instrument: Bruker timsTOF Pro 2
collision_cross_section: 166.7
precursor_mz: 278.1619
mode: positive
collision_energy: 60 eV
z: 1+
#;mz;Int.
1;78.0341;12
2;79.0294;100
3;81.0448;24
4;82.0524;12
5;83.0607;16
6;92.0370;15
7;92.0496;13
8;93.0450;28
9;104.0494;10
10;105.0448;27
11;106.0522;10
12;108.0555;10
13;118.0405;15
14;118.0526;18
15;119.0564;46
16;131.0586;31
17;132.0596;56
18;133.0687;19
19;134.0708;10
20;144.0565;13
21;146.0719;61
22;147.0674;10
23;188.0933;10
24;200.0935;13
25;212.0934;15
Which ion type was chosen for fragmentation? [M+H]+
What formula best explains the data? C13H19N5O2
Can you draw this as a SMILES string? COCC(C)(O)CNc1ccc(-n2ccc(C)n2)nn1
